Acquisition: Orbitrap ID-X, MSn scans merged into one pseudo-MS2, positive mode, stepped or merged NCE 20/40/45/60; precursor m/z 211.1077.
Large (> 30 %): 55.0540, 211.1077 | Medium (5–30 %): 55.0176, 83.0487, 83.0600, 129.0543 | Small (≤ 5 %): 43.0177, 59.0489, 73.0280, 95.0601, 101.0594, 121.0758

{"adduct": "[M+H]+", "formula": "C10H14N2O3", "fragments": "83.0600 C4H7N2+; 83.0487 C5H7O+; 55.0540 C4H7+", "smiles": "Cn1cc(C2OCCCC2C(=O)O)cn1"}
